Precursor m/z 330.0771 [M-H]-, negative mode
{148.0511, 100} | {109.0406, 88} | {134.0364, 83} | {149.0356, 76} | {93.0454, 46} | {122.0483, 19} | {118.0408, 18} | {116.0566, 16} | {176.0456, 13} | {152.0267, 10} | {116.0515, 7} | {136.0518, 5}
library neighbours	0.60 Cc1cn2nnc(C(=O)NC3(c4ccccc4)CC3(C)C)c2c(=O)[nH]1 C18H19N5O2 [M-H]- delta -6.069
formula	C15H14ClN5O2
fragments	152.0267 C8H7ClN-, 134.0364 C6H4N3O-, 116.0515 C8H6N-
groups	amide; benzene ring; aryl chloride
smiles	Cc1cn2nnc(C(=O)NCCc3ccccc3Cl)c2c(=O)[nH]1
instrument	Bruker timsTOF Pro 2
collision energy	60 eV
ccs	176.5
